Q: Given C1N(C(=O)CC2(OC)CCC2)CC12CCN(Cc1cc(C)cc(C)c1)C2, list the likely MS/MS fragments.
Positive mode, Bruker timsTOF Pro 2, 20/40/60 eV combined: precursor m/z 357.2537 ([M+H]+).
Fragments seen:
strong (>30%): 119.086 357.254
medium (5-30%): 91.055 207.149
weak (<5%): 77.039 103.055 104.062 117.070 139.087
Collision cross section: 196.5
